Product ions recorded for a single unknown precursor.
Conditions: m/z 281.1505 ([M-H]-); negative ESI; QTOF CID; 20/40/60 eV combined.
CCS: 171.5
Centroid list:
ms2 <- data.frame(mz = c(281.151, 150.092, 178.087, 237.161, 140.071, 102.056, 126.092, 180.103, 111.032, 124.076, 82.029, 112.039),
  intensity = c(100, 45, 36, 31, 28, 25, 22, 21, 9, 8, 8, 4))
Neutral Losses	CO2 (carbon dioxide) to 237.161
Formula	C14H22N2O4
Name	2-[1-(1-cyclopentyl-5-oxopyrrolidin-3-yl)-N-ethylformamido]acetic acid
Smiles	CCN(CC(=O)O)C(=O)C1CC(=O)N(C2CCCC2)C1
